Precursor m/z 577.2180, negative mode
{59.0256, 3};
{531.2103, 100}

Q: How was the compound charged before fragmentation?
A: [M+HCOO]-
Q: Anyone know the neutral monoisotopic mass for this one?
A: 532.2198
Q: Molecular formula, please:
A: C29H27F3N6O
Q: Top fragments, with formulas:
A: 531.2103 C29H26F3N6O-
Q: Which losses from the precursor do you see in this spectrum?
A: CH2O2 (formic acid from the adduct) to 531.2103
Q: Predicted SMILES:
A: Cc1ccc(C(=O)Nc2ccc(CN3CCN(C)CC3)c(C(F)(F)F)c2)cc1C#Cc1cnc2[nH]ncc2c1
Q: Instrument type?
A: Orbitrap ID-X
Q: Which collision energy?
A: NCE 15
